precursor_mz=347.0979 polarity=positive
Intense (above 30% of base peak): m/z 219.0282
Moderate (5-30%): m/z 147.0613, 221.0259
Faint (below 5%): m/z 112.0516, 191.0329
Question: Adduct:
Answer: [M+H]+
Question: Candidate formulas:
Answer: C24H11FN2 (0.0 ppm), C16H15FN4O2S (+1.9 ppm), C12H23FO6S2 (-4.0 ppm), C13H11FN8O3 (-9.2 ppm), C15H14F4N2O3 (-9.9 ppm); 103 CHNOPSFCl formulas within 10 ppm
Question: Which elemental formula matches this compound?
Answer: C16H15FN4O2S
Question: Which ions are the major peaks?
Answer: 219.0282 C12H8FOS+
Question: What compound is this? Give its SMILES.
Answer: Cc1sc(C(=O)NCCc2n[nH]c(=O)[nH]2)cc1-c1ccc(F)cc1
Question: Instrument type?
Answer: Bruker timsTOF Pro 2
Question: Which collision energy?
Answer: 40 eV
Question: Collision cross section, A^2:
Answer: 189.8
